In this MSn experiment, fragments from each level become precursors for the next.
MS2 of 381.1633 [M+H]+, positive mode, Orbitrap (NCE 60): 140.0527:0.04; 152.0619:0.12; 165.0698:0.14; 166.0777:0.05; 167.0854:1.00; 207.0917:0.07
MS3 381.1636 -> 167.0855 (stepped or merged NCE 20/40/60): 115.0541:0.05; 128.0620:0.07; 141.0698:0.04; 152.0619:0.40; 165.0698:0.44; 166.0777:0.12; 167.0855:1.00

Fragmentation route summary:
C22H25N2O2S+ -(C9H14N2O2S)-> C13H11+
So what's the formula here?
C22H24N2O2S
Tentative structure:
c1(C)ccc(C(CNC(=O)NC(c2ccccc2)c2ccccc2)OC)s1
